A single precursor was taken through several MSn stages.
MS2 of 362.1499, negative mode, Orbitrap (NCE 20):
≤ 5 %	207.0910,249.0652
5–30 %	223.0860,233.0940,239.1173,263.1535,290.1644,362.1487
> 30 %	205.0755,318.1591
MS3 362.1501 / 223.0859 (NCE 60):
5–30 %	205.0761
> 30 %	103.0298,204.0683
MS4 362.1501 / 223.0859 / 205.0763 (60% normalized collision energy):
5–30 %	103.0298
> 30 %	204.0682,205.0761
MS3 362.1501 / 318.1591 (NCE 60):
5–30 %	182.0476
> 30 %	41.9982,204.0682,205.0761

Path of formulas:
C21H20N3O3-, minus C7H9NO2 gives C14H11N2O-, minus H2O gives C14H9N2-
C21H20N3O3-, minus CO2 gives C20H20N3O-
adduct: [M-H]-
formula: C21H21N3O3
smiles: CC(C)CC(NC(=O)c1cc(-c2ccccn2)nc2ccccc12)C(=O)O
